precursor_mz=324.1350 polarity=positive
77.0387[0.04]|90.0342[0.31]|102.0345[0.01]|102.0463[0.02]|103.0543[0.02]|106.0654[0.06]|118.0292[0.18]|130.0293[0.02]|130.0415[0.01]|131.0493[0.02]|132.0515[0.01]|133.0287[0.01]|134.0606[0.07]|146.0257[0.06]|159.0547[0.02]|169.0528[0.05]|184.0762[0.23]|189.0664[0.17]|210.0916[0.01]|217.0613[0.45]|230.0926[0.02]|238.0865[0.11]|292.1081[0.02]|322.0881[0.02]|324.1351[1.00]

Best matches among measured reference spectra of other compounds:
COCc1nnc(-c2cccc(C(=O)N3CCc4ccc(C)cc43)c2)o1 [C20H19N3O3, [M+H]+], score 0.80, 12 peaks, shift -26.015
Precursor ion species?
[M+H]+
Possible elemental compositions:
C18H17N3O3 (+2.3 ppm), C13H23FNO5P (-6.4 ppm), C14H23ClFNO4 (-6.9 ppm); 43 CHNOPSFCl formulas within 10 ppm
Give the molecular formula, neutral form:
C18H17N3O3
Ion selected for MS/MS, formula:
C18H18N3O3+
Does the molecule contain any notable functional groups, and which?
amide, methoxy, benzene ring
Resolved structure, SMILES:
COCc1nnc(-c2cccc(C(=O)N(C)c3ccccc3)c2)o1
Which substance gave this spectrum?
3-[5-(methoxymethyl)-1,3,4-oxadiazol-2-yl]-N-methyl-N-phenylbenzamide
MS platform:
Bruker timsTOF Pro 2
Collision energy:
stepped 20/40/60 eV
CCS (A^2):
179.7
